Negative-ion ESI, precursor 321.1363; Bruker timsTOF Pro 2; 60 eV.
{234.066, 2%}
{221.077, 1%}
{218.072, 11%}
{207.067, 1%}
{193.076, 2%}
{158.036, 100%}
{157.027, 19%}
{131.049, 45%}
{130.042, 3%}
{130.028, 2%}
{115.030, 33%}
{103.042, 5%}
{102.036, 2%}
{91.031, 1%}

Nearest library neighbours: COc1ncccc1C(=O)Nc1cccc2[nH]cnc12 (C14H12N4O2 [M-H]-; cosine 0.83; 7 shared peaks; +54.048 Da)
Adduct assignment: [M-H]-
What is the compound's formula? C18H18N4O2
SMILES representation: CCCNC(=O)c1cccc(C(=O)Nc2cccc3cn[nH]c23)c1
